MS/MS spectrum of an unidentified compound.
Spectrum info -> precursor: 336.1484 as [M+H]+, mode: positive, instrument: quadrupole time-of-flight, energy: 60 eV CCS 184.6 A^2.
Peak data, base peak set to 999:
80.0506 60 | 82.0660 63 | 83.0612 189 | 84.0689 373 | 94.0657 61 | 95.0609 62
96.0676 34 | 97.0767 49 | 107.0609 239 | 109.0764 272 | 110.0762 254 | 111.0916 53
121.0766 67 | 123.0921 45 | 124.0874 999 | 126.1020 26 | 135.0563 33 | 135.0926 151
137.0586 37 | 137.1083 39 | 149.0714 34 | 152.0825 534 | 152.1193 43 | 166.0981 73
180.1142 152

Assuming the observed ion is [M+H]+, M is 336.1484 - 1.0073 = 335.1411 Da.
formula_candidates=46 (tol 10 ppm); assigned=C17H22ClN3O2; error=+3.2 ppm; rdbe=8
Fragment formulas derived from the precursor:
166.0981 C8H12N3O+, loss of C9H11ClO
152.0825 C7H10N3O+, loss of C10H13ClO
124.0874 C6H10N3+, loss of C11H13ClO2
109.0764 C6H9N2+, loss of C11H14ClNO2
107.0609 C6H7N2+, loss of C11H16ClNO2
95.0609 C5H7N2+, loss of C12H16ClNO2
94.0657 C6H8N+, loss of C11H15ClN2O2
The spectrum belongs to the C17H22ClN3O2 compound Cc1cc(OC(C)C(=O)Nc2c(C)nn(C)c2C)cc(C)c1Cl.
